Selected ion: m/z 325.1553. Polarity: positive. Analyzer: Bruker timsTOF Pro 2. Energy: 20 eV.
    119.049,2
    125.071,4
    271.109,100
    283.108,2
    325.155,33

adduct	[M+H]+
formula	C19H20N2O3
fragments	271.109 C15H15N2O3+, 125.071 C6H9N2O+
smiles	c12ccccc1CC(C(=O)NCc1ccnc(OCC3CC3)c1)O2
